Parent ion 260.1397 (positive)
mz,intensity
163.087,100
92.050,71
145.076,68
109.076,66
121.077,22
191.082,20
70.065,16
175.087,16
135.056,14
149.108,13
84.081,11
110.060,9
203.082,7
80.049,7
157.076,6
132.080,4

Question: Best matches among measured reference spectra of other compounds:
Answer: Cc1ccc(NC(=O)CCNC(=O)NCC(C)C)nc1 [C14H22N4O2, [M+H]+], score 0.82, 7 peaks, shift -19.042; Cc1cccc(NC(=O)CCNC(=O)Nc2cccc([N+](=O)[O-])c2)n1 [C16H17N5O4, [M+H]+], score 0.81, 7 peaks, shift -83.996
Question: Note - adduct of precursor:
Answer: [M+H]+
Question: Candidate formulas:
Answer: C7H17N9S (-1.3 ppm), C14H17N3O2 (+1.3 ppm), C9H20F3N3S (-2.2 ppm), C9H18ClN7 (+4.6 ppm); 12 CHNOPSFCl formulas within 10 ppm
Question: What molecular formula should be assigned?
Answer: C14H17N3O2
Question: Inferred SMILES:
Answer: Cc1cccc(NC(=O)C2CC(=O)N(C3CC3)C2)n1
Question: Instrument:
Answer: Bruker timsTOF Pro 2
Question: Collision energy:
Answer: 40 eV
Question: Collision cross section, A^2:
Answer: 161.2
